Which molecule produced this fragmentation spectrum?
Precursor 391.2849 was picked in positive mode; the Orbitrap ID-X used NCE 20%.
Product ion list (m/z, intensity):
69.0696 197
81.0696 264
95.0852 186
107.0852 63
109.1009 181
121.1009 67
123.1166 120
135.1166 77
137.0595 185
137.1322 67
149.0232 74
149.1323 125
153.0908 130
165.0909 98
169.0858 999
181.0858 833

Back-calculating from [M+H]+, 391.2849 - 1.0073 yields a neutral mass of 390.2776 Da.
Got 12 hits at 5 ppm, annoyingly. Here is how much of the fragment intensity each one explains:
C17H38N6O2S -0.2 ppm, 92%
C24H38O4 +1.6 ppm, 100%
C22H40F2OS +2.1 ppm, 89%
In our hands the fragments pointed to C24H38O4: +1.6 ppm, RDBE 6.
Main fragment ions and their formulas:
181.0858 C10H13O3+, loss of C14H26O
169.0858 C9H13O3+, loss of C15H26O
95.0852 C7H11+, loss of C17H28O4
81.0696 C6H9+, loss of C18H30O4
69.0696 C5H9+, loss of C19H30O4; prenyl cation
Rough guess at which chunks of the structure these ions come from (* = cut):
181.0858 *CC1C(*)C(OC)=C(OC)C(=O)C1C
95.0852 *CCC=C(C)CC*
81.0696 *CCC=C(C)C
69.0696 *CC=C(C)C
Which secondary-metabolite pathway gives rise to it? Terpenoids / Meroterpenoids / Prenyl quinone meroterpenoids
Most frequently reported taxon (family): Polyporaceae
Hit: antroquinonol, C24H38O4, COC1=C(OC)C(O)C(CC=C(C)CCC=C(C)CCC=C(C)C)C(C)C1=O
FYI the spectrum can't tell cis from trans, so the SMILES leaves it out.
